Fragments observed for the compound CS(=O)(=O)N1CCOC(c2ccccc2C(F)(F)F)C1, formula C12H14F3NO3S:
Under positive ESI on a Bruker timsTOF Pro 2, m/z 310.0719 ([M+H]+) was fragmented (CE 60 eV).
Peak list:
strong (>30%): 128.0499 130.0654 133.0448 148.0560 151.0357 152.0433 160.0560 180.0622 198.0529
medium (5-30%): 140.0495 147.0482 200.0684
